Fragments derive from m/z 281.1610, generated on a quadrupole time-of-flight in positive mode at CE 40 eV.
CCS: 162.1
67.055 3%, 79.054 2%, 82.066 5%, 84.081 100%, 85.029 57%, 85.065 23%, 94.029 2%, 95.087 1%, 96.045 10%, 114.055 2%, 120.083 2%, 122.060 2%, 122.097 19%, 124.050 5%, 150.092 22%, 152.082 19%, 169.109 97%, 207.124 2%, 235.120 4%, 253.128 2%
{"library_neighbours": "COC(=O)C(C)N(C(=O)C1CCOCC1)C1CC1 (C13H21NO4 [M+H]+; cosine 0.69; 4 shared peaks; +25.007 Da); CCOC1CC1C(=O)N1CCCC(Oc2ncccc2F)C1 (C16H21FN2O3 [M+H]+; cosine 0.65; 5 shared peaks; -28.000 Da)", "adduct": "[M+H]+", "neutral_mass": "280.1535", "candidate_formulas": "C13H20N4O3 (+0.7 ppm), C11H25N2O4P (-5.2 ppm), C13H20F4N2 (-9.1 ppm); 12 CHNOPSFCl formulas within 10 ppm", "formula": "C13H20N4O3", "diagnostic_ions": "84.081 = tetrahydropyridinium (piperidine type)", "smiles": "CCOC1CC1C(=O)N1CCC(n2cn[nH]c2=O)CC1"}
